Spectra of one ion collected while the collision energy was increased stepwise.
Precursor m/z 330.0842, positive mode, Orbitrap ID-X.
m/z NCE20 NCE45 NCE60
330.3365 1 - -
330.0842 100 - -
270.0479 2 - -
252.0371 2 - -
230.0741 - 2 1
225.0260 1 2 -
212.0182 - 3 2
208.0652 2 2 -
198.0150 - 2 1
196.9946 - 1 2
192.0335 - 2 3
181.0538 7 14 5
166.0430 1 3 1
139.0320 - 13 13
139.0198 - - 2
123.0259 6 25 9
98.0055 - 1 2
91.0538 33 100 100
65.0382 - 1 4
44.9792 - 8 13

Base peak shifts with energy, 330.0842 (C15H16N5S2+) first, then 91.0538 (C7H7+) at the top of the ramp.
Adduct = [M+H]+
Formula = C15H15N5S2
Smiles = CSc1nc(C)cc(-n2cnc(SCc3ccccc3)n2)n1
